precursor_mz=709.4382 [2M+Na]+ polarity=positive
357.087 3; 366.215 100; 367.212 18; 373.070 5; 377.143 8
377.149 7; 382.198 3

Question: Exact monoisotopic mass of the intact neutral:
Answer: 343.2260
Question: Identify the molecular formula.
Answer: C20H29N3O2
Question: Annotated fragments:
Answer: 366.215 C20H29N3NaO2+
Question: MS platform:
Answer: Bruker timsTOF Pro 2
Question: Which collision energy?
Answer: 20 eV
Question: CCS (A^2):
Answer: 258.9
